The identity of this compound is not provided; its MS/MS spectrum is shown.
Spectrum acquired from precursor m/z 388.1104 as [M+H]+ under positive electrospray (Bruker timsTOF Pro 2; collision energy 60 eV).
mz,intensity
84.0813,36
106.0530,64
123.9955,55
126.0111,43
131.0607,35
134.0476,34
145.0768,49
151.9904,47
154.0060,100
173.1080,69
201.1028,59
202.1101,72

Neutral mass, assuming [M+H]+: 388.1104 - 1.0073 = 387.1031 Da.
We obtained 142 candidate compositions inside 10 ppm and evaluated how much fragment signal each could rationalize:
C19H15F2N3O4 +0.2 ppm, 100%
C17H18ClN7S -0.4 ppm, 100%
C14H21N5O4S2 -1.0 ppm, 100%
C16H22ClN3O4S +3.0 ppm, 100%
Fragments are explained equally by C16H22ClN3O4S and C19H15F2N3O4; identified formula C16H22ClN3O4S (+3.0 ppm, RDBE 7).
My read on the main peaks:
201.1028 C12H13N2O+, loss of C4H10ClNO3S
173.1080 C11H13N2+, loss of C5H10ClNO4S
154.0060 C7H5ClNO+, loss of C9H18N2O3S
151.9904 C7H3ClNO+, loss of C9H20N2O3S
126.0111 C6H5ClN+, loss of C10H18N2O4S
123.9955 C6H3ClN+, loss of C10H20N2O4S
84.0813 C5H10N+, loss of C11H13ClN2O4S; tetrahydropyridinium (piperidine type)
Fragment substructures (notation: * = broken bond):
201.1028 *Nc1ccc(C(=O)N2CCCCC2)c(*)c1
154.0060 *Nc1ccc(C(*)=O)c(Cl)c1
151.9904 *Nc1ccc(C(*)=O)c(Cl)c1
126.0111 *Nc1ccc(*)c(Cl)c1
Output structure COC1CN(S(=O)(=O)Nc2ccc(C(=O)N3CCCCC3)c(Cl)c2)C1, formula C16H22ClN3O4S.
